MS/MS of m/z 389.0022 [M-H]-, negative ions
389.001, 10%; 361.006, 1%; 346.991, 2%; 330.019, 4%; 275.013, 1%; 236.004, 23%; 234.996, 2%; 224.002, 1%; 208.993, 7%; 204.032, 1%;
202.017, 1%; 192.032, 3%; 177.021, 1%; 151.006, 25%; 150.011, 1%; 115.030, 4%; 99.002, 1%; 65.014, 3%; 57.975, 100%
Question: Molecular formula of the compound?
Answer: C17H12Cl2N4OS
Question: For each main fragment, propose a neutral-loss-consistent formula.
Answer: 330.019 C16H10Cl2N3O-; 151.006 C7H4ClN2-; 65.014 C3HN2-; 57.975 CNS-
Question: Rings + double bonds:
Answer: 13
Question: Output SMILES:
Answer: O=C1CN2NC(=S)N(c3ccc(Cl)cc3)C2=CN1c1ccc(Cl)cc1
Question: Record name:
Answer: 1,7-bis(4-chlorophenyl)-2-thioxo-1,2,3,7-tetrahydro[1,2,4]triazolo[1,5-a]pyrazin-6(5H)-one
Question: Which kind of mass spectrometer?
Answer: Orbitrap ID-X, MSn scans merged into one pseudo-MS2
Question: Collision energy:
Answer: NCE 20/30/40/60 merged
